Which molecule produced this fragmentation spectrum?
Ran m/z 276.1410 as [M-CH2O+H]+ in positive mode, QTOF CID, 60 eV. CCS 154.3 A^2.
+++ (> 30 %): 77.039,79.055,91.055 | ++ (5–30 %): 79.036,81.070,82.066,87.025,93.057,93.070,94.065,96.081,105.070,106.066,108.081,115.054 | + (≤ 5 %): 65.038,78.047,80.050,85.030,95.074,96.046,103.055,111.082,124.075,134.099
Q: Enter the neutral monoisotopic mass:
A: 305.1439
Q: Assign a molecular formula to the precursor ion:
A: C13H20F2NO3+
Q: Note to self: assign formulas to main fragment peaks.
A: 93.070 C7H9+; 91.055 C4H8FO+; 77.039 C6H5+
Q: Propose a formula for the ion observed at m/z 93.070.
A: C7H9+
Q: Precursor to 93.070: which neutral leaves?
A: C6H11F2NO3
Q: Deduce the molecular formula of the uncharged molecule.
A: C14H21F2NO4
Q: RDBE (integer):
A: 4
Q: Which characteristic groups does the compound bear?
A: carboxylic acid, amide, piperidine
Q: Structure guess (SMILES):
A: CCC(F)(F)C(=O)N1CCC(C2CCC(C(=O)O)O2)CC1
